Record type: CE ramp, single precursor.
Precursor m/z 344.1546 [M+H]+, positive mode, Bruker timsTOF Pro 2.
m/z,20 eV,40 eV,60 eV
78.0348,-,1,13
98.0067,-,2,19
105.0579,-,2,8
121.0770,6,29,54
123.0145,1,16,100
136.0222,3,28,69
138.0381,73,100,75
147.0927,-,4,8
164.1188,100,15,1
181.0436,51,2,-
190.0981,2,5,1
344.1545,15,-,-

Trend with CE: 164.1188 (C9H14N3+) dominant early, 123.0145 (C6H5NS+) dominant late.
1. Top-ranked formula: C17H21N5OS
2. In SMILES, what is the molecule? N1(C(=O)NC(c2nccs2)C2CC2)CCN(c2ccccn2)CC1
